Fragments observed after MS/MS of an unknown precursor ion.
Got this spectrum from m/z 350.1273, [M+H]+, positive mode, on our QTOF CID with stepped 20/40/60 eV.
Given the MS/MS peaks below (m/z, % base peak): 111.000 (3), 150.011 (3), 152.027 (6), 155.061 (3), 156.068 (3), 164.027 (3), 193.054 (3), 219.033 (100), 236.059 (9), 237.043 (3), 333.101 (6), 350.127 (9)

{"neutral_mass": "349.1193", "precursor_ion": "C17H21ClN3O3+", "fragments": "333.101 C17H18ClN2O3+, 236.059 C11H11ClN3O+, 219.033 C11H8ClN2O+, 155.061 C10H7N2+, 111.000 C6H4Cl+", "neutral_losses": "H3N (ammonia) to 333.101", "formula": "C17H20ClN3O3", "rdbe": "9", "groups": "amide, alcohol, benzene ring, pyrazole, aryl chloride", "smiles": "Cc1c(C(=O)NC2(CO)CCOCC2)cnn1-c1cccc(Cl)c1"}
